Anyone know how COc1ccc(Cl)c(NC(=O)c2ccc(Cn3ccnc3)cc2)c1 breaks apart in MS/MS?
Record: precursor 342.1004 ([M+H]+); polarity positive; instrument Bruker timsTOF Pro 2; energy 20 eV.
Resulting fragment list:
HIGH, over 30% at m/z 119.049 / 274.063 / 342.101.
MID, 5 to 30% at m/z 239.094.
LOW, up to 5% at m/z 118.042 / 238.086 / 246.067.
Ion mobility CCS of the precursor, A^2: 193.6
